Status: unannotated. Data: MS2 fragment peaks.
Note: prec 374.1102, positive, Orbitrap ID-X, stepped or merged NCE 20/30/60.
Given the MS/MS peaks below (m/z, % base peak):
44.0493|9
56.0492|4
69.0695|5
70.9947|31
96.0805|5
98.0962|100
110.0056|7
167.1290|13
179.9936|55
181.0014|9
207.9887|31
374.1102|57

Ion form [M+H]+; neutral M computed as 374.1102 - 1.0073 = 373.1029.
61 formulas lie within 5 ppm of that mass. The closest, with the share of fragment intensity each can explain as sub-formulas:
C17H19N5OS2 -0.5 ppm, 100%
C11H18F3N5O4S -0.6 ppm, 100%
C16H23NO5S2 +3.1 ppm, 95%
C14H20FN5O2S2 -3.5 ppm, 100%
Candidate C17H19N5OS2 preferred (-0.5 ppm, RDBE 11); candidates such as C11H18F3N5O4S achieve the same coverage only with more heteroatom kinds.
The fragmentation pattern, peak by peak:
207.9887 C9H6NOS2+, loss of C8H14N4
181.0014 C8H7NS2+, loss of C9H13N4O
179.9936 C8H6NS2+, loss of C9H14N4O
167.1290 C8H15N4+, loss of C9H5NOS2
110.0056 C5H4NS+, loss of C12H16N4OS
98.0962 C6H12N+, loss of C11H8N4OS2
44.0493 C2H6N+, loss of C15H14N4OS2
Putative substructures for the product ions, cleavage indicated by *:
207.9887 *C(=O)Cc1csc(-c2cccs2)n1
181.0014 *Cc1csc(-c2cccs2)n1
179.9936 *Cc1csc(-c2cccs2)n1
167.1290 *N1CCC(Cn2ccnn2)CC1
Best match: 2-[2-(thiophen-2-yl)-1,3-thiazol-4-yl]-1-{4-[(1H-1,2,3-triazol-1-yl)methyl]piperidin-1-yl}ethan-1-one (C17H19N5OS2), SMILES O=C(Cc1csc(-c2cccs2)n1)N1CCC(Cn2ccnn2)CC1
